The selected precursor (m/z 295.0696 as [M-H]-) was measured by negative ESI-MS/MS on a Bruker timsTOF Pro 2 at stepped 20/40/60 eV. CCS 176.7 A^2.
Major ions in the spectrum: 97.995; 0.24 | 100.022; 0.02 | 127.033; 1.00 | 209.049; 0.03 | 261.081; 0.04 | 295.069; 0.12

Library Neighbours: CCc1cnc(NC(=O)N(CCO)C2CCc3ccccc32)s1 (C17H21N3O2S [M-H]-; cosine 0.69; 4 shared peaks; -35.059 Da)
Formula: C12H16N4OS2
Groups: urea; thiazole
Smiles: CCc1cnc(NC(=O)NCc2nc(C)c(C)s2)s1
